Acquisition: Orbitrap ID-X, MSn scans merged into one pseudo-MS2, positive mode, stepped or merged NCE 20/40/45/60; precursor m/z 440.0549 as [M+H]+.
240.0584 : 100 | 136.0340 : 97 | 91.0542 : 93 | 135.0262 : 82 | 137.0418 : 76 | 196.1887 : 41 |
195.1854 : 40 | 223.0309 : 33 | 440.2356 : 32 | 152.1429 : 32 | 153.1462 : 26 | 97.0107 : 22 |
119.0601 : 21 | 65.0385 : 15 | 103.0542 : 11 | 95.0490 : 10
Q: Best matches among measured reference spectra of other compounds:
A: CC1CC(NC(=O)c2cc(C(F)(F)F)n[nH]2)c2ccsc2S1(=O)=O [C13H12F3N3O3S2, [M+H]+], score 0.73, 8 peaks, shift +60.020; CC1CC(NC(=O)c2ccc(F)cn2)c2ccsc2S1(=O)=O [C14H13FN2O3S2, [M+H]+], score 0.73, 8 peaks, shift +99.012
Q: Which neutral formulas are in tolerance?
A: C11H21ClF2N5O3PS2 (-0.9 ppm), C18H15F2N3O4S2 (+1.0 ppm), C19H14ClF3N3O2P (+2.7 ppm), C18H11Cl2N9O (+2.9 ppm), C11H12F3N9O3S2 (+4.5 ppm); 155 CHNOPSFCl formulas within 5 ppm
Q: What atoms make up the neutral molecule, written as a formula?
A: C18H15F2N3O4S2
Q: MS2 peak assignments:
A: 240.0584 C10H8F2N3O2+, 223.0309 C10H5F2N2O2+, 137.0418 C8H9S+, 135.0262 C8H7S+, 119.0601 C7H7N2+, 97.0107 C5H5S+
Q: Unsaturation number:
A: 12
Q: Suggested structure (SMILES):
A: CC1CC(NC(=O)c2ccc(-c3noc(C(F)F)n3)cc2)c2ccsc2S1(=O)=O
